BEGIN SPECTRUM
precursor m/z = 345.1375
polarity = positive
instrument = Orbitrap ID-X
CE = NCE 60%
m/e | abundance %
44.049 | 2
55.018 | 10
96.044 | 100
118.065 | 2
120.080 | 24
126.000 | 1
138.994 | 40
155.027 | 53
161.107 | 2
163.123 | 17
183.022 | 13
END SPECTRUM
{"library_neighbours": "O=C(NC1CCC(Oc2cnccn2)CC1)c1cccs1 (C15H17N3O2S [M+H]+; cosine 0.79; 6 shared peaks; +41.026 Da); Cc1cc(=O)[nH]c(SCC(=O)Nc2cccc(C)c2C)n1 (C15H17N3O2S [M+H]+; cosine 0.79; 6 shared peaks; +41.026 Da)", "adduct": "[M+H]+", "formula": "C17H20N4O2S", "fragments": "183.022 C7H7N2O2S+; 163.123 C10H15N2+; 155.027 C6H7N2OS+; 120.080 C8H10N+; 96.044 C5H6NO+; 55.018 C3H3O+", "smiles": "n1c(SCC(=O)N2CCN(c3ccccc3)CC2)[nH]c(C)cc1=O"}
